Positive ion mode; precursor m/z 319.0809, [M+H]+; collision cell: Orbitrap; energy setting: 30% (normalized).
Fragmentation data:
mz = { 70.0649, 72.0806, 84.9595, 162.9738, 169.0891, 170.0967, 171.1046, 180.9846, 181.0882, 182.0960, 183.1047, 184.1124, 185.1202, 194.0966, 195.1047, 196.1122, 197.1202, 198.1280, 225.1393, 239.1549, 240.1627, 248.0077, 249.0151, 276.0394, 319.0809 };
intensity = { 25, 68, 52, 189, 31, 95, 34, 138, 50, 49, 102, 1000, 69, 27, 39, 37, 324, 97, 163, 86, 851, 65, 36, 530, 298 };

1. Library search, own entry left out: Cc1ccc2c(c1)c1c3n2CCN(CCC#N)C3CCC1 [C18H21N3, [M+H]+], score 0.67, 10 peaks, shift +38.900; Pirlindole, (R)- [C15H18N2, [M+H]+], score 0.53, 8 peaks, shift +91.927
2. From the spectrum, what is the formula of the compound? C16H19BrN2
3. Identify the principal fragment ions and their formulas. 276.0394 C14H15BrN+, 240.1627 C16H20N2+, 184.1124 C13H14N+
4. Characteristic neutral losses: Br (a bromine radical) to 240.1627
5. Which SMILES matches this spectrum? CCN1CCn2c3c(c4cc(Br)ccc42)CCCC31
6. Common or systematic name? Antidepressant agent 1
